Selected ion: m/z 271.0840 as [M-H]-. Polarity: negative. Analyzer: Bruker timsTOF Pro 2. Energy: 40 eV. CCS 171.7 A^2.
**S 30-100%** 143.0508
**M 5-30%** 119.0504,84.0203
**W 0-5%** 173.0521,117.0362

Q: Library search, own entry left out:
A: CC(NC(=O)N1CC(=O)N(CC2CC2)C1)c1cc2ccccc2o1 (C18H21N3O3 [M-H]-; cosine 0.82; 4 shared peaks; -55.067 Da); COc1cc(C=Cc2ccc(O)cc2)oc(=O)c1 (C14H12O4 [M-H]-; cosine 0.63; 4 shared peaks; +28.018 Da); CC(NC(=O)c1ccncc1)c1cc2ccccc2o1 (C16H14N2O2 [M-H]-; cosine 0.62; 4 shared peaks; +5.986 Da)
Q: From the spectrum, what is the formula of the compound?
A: C13H12N4O3
Q: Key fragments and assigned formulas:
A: 143.0508 C10H7O-, 119.0504 C8H7O-, 117.0362 C8H5O-, 84.0203 C2H2N3O-
Q: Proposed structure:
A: C(C)(NC(=O)c1nc(=O)[nH][nH]1)c1cc2ccccc2o1
